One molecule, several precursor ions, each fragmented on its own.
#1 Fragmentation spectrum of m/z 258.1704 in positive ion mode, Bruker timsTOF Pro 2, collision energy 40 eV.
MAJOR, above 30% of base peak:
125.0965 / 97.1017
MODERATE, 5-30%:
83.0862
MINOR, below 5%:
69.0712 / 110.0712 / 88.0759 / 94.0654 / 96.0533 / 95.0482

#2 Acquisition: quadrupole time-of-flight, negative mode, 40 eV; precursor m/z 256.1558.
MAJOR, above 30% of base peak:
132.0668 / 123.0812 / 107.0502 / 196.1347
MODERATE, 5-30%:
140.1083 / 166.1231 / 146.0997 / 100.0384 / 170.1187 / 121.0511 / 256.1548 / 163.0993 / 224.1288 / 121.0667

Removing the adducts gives 257.1631 from 258.1704 as [M+H]+; 257.1631 from 256.1558 as [M-H]-.
{"formula": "C13H23NO4", "fragments": "from the [M-H]- precursor, 196.1347 C11H18NO2-; 140.1083 C8H14NO-; 132.0668 C5H10NO3-; 123.0812 C8H11O-; 107.0502 C7H7O-", "smiles": "COCCC(NC(=O)C1C(C)(C)C1(C)C)C(=O)O", "name": "4-methoxy-2-[(2,2,3,3-tetramethylcyclopropyl)formamido]butanoic acid"}
